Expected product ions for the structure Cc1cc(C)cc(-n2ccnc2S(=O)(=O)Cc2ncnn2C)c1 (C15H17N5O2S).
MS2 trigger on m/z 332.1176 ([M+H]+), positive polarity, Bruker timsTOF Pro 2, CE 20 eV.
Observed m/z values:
large: [268.156,332.118 [C15H18N5O2S+]]
medium: [173.108 [C11H13N2+],219.059 [C11H11N2OS+],221.075 [C11H13N2OS+]]
small: [96.056 [C4H6N3+],160.076,191.064 [C10H11N2S+],203.064 [C11H11N2S+],213.114]
Collision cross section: 176.1
